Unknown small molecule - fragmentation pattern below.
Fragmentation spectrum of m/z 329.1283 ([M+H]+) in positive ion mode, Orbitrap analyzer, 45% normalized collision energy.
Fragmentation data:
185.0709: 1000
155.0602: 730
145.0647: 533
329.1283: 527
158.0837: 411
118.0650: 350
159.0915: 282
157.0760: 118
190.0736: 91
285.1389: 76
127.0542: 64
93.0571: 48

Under [M+H]+, neutral M equals 329.1283 - 1.0073 = 328.1210 Da.
At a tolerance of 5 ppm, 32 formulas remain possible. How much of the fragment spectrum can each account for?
C21H16N2O2 -0.5 ppm, 100%
C12H18FN6O2P -0.8 ppm, 100%
C18H17FN2O3 -4.0 ppm, 100%
Tied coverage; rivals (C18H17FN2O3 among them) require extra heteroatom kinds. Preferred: C21H16N2O2, -0.5 ppm, RDBE 15.
Annotated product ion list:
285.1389 C20H17N2+, loss of carbon dioxide (CO2)
185.0709 C11H9N2O+, loss of C10H8O
159.0915 C10H11N2+, loss of C11H6O2
158.0837 C10H10N2+, loss of C11H7O2
157.0760 C10H9N2+, loss of C11H8O2
155.0602 C10H7N2+, loss of C11H10O2
145.0647 C10H9O+, loss of C11H8N2O
127.0542 C10H7+, loss of C11H10N2O2
Fragments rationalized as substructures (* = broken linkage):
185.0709 *C(=O)c1cnn(-c2ccccc2)c1C
159.0915 *c1cnn(-c2ccccc2)c1C
158.0837 *c1cnn(-c2ccccc2)c1C
157.0760 *c1cnn(-c2ccccc2)c1C
Best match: Cc1c(C(=O)Oc2cccc3ccccc23)cnn1-c1ccccc1 [C21H16N2O2]
